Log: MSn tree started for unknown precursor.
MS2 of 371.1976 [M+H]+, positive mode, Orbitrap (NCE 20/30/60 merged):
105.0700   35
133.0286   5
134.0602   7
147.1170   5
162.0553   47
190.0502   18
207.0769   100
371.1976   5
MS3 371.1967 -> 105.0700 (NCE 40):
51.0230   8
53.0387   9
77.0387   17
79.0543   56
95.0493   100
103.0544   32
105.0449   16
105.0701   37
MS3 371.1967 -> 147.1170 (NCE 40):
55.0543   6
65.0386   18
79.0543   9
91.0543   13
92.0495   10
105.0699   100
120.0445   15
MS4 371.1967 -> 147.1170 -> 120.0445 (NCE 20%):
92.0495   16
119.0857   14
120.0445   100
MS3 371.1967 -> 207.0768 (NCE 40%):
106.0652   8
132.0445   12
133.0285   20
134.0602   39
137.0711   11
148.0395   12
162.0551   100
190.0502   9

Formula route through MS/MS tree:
C21H27N2O4+ -(C13H18N2O4)-> C8H9+
C21H27N2O4+ -(C10H12N2O4)-> C11H15+
C21H27N2O4+ -(C11H16O)-> C10H11N2O3+
{"formula": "C21H26N2O4", "smiles": "Cc1ccccc1CC(C)(C)NCC(O)c1ccc(O)c2c1OCC(=O)N2"}
